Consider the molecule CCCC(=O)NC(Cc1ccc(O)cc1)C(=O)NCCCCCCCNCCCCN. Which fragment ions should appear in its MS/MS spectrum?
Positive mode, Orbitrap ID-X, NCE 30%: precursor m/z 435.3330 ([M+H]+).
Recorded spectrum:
mass: [435.334,418.307,364.260,234.112,206.117,195.185,185.201,136.075,131.154,114.127,72.080]
I: [15.9,45.6,18.4,9.6,34.0,17.2,49.4,45.4,85.9,15.4,100.0]
